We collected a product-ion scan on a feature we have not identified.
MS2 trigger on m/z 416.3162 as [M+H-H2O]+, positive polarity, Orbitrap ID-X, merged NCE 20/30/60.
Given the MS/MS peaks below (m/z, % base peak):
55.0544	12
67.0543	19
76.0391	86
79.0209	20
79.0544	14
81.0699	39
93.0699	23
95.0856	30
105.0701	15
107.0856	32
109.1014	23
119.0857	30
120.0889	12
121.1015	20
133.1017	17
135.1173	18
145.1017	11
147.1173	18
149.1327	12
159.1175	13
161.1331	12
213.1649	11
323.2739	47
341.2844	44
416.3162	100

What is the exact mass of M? 433.3192. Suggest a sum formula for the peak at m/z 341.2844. C24H37O+. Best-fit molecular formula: C26H43NO4. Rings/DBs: 6. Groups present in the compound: carboxylic acid, amide, alcohol, steroid-type tetracycle. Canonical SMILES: CC(CCC(=O)NCC(=O)O)C1CCC2C3CCC4CC(O)CCC4(C)C3CCC12C. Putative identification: Glycolithocholic acid. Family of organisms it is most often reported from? Hominidae.
